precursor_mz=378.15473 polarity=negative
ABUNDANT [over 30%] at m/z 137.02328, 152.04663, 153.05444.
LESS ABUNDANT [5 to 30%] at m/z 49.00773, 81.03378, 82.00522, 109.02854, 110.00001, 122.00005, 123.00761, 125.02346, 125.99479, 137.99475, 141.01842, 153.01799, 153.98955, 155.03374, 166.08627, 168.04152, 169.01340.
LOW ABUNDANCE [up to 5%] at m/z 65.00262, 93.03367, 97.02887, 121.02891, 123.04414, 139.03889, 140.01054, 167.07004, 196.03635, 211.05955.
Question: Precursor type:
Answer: [M-H]-
Question: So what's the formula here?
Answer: C19H25NO7
Question: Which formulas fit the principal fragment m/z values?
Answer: 168.04152 C8H8O4-; 153.05444 C8H9O3-; 152.04663 C8H8O3-; 137.02328 C7H5O3-; 125.99479 C5H2O4-; 110.00001 C5H2O3-; 82.00522 C4H2O2-; 49.00773 C4H-
Question: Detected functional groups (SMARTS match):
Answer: carboxylic acid, ester, methoxy, tertiary amine, benzene ring, piperidine, pyrrolidine
Question: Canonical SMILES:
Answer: c1(OC)cc(C(=O)OC2(C(=O)O)CC3CCC(C2)N3C)cc(OC)c1OC
Question: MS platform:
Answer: Orbitrap ID-X
Question: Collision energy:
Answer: 60% (normalized)
